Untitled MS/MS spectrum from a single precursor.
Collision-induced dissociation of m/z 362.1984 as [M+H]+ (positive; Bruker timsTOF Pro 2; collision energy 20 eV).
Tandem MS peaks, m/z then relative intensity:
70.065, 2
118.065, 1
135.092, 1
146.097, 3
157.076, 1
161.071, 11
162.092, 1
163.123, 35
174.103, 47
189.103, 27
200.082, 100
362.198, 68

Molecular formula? C21H23N5O
Enter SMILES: Cc1c(NC(=O)N2CCC(Nc3ccccc3)C2)cnn1-c1ccccc1
